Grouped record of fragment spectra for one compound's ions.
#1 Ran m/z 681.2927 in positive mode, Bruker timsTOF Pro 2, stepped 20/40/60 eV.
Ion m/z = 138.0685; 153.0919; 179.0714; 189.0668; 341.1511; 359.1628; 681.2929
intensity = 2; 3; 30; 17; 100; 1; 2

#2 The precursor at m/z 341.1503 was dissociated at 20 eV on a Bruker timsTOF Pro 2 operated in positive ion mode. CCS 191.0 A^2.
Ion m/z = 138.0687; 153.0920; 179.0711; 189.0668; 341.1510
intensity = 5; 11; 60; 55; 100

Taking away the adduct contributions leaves 340.1427 from 681.2927 as [2M+H]+; 340.1430 from 341.1503 as [M+H]+.
{"formula": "C19H20N2O4", "fragments": "from the [M+H]+ precursor, 189.0668 C10H9N2O2+, 179.0711 C10H11O3+, 153.0920 C9H13O2+, 138.0687 C8H10O2+", "smiles": "C1CNC(=O)c2cc(NC(=O)c3cc(OC)c(OC)cc3C)ccc21", "name": "4,5-dimethoxy-2-methyl-N-(1-oxo-1,2,3,4-tetrahydroisoquinolin-7-yl)benzamide"}
